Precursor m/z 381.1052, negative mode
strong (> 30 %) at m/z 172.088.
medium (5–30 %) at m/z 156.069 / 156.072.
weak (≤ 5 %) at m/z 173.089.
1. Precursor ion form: [M+Cl]-
2. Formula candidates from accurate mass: C16H16F2N6O (+1.3 ppm), C14H26F3O2PS (+4.3 ppm), C12H24F2N2O5S (-4.6 ppm), C12H25Cl2FN4O2 (+5.6 ppm), C14H28ClFO4S (-6.6 ppm); 78 CHNOPSFCl formulas within 10 ppm
3. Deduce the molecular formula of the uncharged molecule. C16H16F2N6O
4. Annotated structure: O=C(NCc1ncc(-c2ccccc2)[nH]1)Nc1ccn(CC(F)F)n1
5. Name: 3-[1-(2,2-difluoroethyl)-1H-pyrazol-3-yl]-1-[(5-phenyl-1H-imidazol-2-yl)methyl]urea
6. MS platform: Bruker timsTOF Pro 2
7. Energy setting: 40 eV
8. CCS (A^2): 193.7
